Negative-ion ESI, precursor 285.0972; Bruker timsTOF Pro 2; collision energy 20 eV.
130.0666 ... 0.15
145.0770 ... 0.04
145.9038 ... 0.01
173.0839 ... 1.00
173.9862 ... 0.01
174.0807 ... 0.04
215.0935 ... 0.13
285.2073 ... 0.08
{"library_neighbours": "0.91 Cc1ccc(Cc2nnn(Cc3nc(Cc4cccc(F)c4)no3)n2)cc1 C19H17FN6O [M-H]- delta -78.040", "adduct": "[M-H]-", "neutral_mass": "286.1041", "candidate_formulas": "C7H19FN6OS2 (-0.4 ppm), C12H13F3N4O (+1.2 ppm), C10H19FO8 (-6.7 ppm); 33 CHNOPSFCl formulas within 10 ppm", "formula": "C12H13F3N4O", "smiles": "Cc1ccc(Cc2nnn(CC(O)C(F)(F)F)n2)cc1"}
